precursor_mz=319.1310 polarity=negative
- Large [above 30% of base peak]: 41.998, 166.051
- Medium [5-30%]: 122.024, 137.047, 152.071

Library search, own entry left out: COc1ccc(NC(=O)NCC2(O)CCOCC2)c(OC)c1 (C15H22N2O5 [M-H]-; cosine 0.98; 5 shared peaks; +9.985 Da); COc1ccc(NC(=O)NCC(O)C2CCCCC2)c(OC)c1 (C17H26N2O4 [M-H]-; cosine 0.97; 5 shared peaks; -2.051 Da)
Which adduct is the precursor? [M-H]-
Formula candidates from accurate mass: C9H18ClFN10 (-1.8 ppm), C14H25O6P (-1.9 ppm), C16H20N2O5 (+3.3 ppm); 22 CHNOPSFCl formulas within 5 ppm
What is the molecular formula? C16H20N2O5
Which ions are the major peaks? 166.051 C8H8NO3-; 152.071 C8H10NO2-; 137.047 C7H7NO2-; 122.024 C6H4NO2-; 41.998 CNO-
Key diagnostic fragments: 41.998 = cyanate
Structure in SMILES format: C(C)(O)(CNC(=O)Nc1cccc(OC)c1OC)c1ccco1
Instrument: Orbitrap ID-X
Which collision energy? stepped or merged NCE 15/20/60
